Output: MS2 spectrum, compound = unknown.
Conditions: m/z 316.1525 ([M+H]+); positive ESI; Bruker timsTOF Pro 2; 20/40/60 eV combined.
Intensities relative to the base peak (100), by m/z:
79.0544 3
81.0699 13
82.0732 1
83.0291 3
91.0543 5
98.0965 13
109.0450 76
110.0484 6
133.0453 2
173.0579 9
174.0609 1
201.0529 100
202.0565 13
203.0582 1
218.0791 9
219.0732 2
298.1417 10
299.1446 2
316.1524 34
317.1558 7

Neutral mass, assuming [M+H]+: 316.1525 - 1.0073 = 315.1452 Da.
formula_candidates=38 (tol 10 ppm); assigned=C16H20F3NO2; error=+1.9 ppm; rdbe=6
The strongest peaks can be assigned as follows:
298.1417 C16H19F3NO+, loss of water (H2O)
218.0791 C10H11F3NO+, loss of C6H10O
201.0529 C10H8F3O+, loss of C6H13NO
173.0579 C9H8F3+, loss of C7H13NO2
98.0965 C6H12N+, loss of C10H9F3O2
91.0543 C7H7+, loss of C9H14F3NO2; benzyl/tropylium
81.0699 C6H9+, loss of C10H12F3NO2
Fragment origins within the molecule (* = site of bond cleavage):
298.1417 *CC1CCCC1NC(=O)c1ccc(CCC(F)(F)F)cc1
218.0791 *NC(=O)c1ccc(CCC(F)(F)F)cc1
201.0529 *C(=O)c1ccc(CCC(F)(F)F)cc1
173.0579 *c1ccc(CCC(F)(F)F)cc1
Solution: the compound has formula C16H20F3NO2 and SMILES C1CC(CO)C(NC(=O)c2ccc(CCC(F)(F)F)cc2)C1.
Exact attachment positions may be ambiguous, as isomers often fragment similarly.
